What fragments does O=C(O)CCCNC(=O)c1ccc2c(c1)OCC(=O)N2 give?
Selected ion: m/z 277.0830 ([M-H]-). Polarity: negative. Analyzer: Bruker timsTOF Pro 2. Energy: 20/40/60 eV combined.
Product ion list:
106.029=43% [C6H4NO-]  118.029=5% [C7H4NO-]  120.045=8% [C7H6NO-]  148.040=50% [C8H6NO2-]  191.047=26% [C9H7N2O3-]  233.093=17% [C12H13N2O3-]  259.072=13% [C13H11N2O4-]  277.084=100% [C13H13N2O5-]
